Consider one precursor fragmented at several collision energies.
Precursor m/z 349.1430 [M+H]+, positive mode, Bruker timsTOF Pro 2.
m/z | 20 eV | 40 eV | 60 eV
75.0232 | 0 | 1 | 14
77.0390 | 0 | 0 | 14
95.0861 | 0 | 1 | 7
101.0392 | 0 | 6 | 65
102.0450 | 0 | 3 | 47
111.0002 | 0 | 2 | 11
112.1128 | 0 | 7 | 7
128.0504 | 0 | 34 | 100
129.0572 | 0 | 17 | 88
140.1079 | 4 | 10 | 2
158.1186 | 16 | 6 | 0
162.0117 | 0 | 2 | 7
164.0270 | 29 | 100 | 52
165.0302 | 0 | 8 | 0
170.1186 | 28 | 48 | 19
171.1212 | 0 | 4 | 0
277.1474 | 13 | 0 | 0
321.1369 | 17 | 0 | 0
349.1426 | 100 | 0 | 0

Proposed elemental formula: C17H21ClN4O2. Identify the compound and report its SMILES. c1cc(Cl)ccc1-n1cc(CN2C(C)CCC(C(=O)O)C2C)nn1.
